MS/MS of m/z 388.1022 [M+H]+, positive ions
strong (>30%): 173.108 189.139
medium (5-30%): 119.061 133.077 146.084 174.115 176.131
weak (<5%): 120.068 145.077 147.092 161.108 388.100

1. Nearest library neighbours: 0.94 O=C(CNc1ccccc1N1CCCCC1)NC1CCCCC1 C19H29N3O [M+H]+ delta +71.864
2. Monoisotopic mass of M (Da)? 387.0946
3. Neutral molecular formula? C19H22BrN3O
4. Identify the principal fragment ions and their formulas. 189.139 C12H17N2+, 176.131 C11H16N2+, 174.115 C11H14N2+, 173.108 C11H13N2+, 119.061 C7H7N2+
5. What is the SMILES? O=C(CNc1ccccc1N1CCCCC1)Nc1ccc(Br)cc1
6. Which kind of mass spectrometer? Bruker timsTOF Pro 2
7. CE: 40 eV
8. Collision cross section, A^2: 187.0
